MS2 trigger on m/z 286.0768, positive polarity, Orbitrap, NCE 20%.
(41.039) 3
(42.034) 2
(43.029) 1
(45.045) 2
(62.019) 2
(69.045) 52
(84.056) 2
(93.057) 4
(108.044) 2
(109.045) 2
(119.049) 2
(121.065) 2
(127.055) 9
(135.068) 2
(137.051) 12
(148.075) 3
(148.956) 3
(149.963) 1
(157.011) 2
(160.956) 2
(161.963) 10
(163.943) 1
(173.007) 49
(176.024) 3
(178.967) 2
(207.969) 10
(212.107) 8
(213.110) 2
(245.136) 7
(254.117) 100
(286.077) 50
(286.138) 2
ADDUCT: [M+H]+
CANDIDATE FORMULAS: C10H12FN5O2S (-0.2 ppm), C10H18ClFNO3P (-0.6 ppm), C9H14ClF2N3O3 (+1.2 ppm), C14H17Cl2NO (+2.8 ppm); 19 CHNOPSFCl formulas within 5 ppm
FORMULA: C10H12FN5O2S
PRECURSOR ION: C10H13FN5O2S+
